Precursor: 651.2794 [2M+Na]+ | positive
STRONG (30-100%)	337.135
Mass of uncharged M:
314.1453
State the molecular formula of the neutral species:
C18H22N2OS
The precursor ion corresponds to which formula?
C36H44N4NaO2S2+
Fragmentation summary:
337.135 C18H22N2NaOS+
MS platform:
Bruker timsTOF Pro 2
Energy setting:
stepped 20/40/60 eV
CCS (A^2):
251.1
